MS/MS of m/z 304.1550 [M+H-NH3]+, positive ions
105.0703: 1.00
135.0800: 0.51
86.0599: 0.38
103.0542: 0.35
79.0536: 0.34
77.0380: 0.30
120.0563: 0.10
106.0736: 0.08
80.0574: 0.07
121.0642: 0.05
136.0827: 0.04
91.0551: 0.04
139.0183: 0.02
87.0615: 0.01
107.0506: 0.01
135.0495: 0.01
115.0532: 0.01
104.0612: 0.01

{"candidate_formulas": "C17H24N2O4 (+2.1 ppm), C7H23ClF2N10 (-6.6 ppm), C14H25F5O2 (-10.0 ppm); 27 CHNOPSFCl formulas within 10 ppm", "formula": "C17H24N2O4", "rdbe": "7", "smiles": "COc1ccccc1C(C)CC(=O)N1CCOCC1CC(N)=O", "instrument": "Bruker timsTOF Pro 2", "collision_energy": "60 eV", "ccs": "162.8"}
